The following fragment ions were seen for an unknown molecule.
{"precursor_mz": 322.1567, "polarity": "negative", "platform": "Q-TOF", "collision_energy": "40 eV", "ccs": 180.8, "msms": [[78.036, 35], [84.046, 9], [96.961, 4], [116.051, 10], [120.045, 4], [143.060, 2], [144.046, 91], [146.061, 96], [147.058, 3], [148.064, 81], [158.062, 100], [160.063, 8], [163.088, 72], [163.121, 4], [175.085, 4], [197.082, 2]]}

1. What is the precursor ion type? [M-H]-
2. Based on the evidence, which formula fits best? C19H21N3O2
3. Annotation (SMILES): CC(NC(=O)CCC1Cc2ccccc2NC1=O)c1ccncc1
